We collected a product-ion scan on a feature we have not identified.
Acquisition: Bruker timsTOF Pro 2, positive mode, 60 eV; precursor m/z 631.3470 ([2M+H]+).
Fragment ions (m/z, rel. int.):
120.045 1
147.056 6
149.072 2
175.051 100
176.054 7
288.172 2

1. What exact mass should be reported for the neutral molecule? 315.1695
2. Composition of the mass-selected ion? C32H43N10O4+
3. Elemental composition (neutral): C16H21N5O2
4. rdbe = 9
5. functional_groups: amide, methoxy, benzene ring, piperidine
6. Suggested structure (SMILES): COc1ccc(C(=O)N2C(C)CCCC2C)cc1-n1cnnn1
